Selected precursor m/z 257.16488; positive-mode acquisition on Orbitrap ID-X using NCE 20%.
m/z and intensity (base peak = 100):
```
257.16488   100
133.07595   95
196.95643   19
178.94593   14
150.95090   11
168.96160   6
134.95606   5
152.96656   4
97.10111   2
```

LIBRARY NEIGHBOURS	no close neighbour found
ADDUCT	[M+H]+
FORMULA	C16H20N2O
SMILES	O=C(CC1CCCCC1)Nc1cccc2[nH]ccc12
